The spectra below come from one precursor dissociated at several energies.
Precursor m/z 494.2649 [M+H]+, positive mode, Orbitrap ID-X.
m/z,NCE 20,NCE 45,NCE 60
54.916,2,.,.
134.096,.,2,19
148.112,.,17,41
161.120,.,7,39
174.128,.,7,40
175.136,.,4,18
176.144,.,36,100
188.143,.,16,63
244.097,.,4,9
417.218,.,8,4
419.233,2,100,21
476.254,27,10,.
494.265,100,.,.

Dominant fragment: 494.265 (C28H36N3O5+) at low energy, 176.144 (C12H18N+) at high energy.
{"fragments": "476.254 C28H34N3O4+; 419.233 C26H31N2O3+; 188.143 C13H18N+; 176.144 C12H18N+; 175.136 C12H17N+; 174.128 C12H16N+; 148.112 C10H14N+; 134.096 C9H12N+", "formula": "C28H35N3O5", "class": "Azaspirodecane derivatives", "smiles": "CN1C(=O)C23CC4C1(CN2CCC3(C)O)CC1(C(=O)Nc2c1ccc1c2OC=CC(C)(C)O1)C4(C)C", "name": "Paraherquamide"}
